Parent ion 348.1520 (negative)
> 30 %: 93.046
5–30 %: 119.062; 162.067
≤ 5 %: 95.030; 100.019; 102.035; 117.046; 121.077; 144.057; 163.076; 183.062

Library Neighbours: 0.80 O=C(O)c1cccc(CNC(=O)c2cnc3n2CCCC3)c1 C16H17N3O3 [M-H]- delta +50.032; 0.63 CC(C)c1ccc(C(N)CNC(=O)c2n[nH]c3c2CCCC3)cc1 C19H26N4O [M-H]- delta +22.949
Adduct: [M-H]-
Formula: C21H20FN3O
Smiles: c1ccc(C(NC(=O)C2CCCc3[nH]cnc32)c2ccc(F)cc2)cc1
Instrument: Bruker timsTOF Pro 2
Collision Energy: 60 eV
Ccs: 186.5
